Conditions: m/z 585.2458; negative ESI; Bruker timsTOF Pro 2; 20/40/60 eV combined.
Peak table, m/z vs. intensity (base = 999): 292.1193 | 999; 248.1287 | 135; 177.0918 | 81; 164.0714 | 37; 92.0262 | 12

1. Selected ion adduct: [2M-H]-
2. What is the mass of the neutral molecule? 293.1263
3. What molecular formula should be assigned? C15H19NO5
4. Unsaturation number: 7
5. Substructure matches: carboxylic acid, amide, benzene ring
6. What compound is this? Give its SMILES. CC(NC(=O)c1cccc(OCC2CCCO2)c1)C(=O)O
